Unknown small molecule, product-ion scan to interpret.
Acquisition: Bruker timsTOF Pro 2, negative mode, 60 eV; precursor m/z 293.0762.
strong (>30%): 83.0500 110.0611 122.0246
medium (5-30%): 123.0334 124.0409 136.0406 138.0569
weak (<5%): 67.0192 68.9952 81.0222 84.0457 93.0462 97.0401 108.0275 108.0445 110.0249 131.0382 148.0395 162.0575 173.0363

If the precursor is [M-H]-, then M = 293.0762 + 1.0073 = 294.0835 Da.
Searched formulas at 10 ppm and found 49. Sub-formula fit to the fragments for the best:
C14H15FN2O2S -1.2 ppm, 99%
C11H13F3N2O4 +2.5 ppm, 100%
C8H15ClN6O4 -2.9 ppm, 99%
C9H10N8O4 +3.3 ppm, 99%
C14H12F2N2O3 +6.4 ppm, 99%
Anyone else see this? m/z 68.9952 fits CF3- from C11H13F3N2O4 but nothing from C9H10N8O4.
Selected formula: C11H13F3N2O4 (error +2.5 ppm, RDBE 5).
Subformula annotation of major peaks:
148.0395 C8H6NO2-, loss of C3H6F3NO2
136.0406 C7H6NO2-, loss of C4H6F3NO2
124.0409 C6H6NO2-, loss of C5H6F3NO2
122.0246 C6H4NO2-, loss of C5H8F3NO2
110.0611 C6H8NO-, loss of C5H4F3NO3
97.0401 C4H5N2O-, loss of C7H7F3O3
83.0500 C5H7O-, loss of C6H5F3N2O3
68.9952 CF3-, loss of C10H12N2O4
67.0192 C4H3O-, loss of C7H9F3N2O3
Putative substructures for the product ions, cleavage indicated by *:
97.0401 *NC1CCN(*)C1=O
68.9952 *C(F)(F)F
Final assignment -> 1-{[2-oxo-1-(2,2,2-trifluoroethyl)pyrrolidin-3-yl]carbamoyl}cyclopropane-1-carboxylic acid, C11H13F3N2O4, O=C1C(NC(=O)C2(C(=O)O)CC2)CCN1CC(F)(F)F
